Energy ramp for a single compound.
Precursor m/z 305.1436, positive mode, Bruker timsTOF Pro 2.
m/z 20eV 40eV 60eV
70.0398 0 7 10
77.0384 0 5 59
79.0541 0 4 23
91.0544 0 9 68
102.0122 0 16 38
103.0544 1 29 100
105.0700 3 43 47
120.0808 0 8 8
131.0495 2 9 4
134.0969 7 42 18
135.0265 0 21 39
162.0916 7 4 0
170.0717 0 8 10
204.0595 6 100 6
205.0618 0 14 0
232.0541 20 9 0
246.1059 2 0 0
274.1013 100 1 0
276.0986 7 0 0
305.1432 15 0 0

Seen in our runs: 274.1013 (C14H16N3OS+) tops the low-energy scan, 103.0544 (C8H7+) tops the high-energy scan.
Determine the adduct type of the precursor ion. [M+H]+
Identify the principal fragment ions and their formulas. 274.1013 C14H16N3OS+, 232.0541 C11H10N3OS+, 204.0595 C10H10N3S+, 135.0265 C8H7S+, 134.0969 C9H12N+, 105.0700 C8H9+, 103.0544 C8H7+, 102.0122 C2H4N3S+
Neutral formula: C15H20N4OS
Output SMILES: c1cccc(CC(Sc2nncn2C(C)C)C(=O)NC)c1
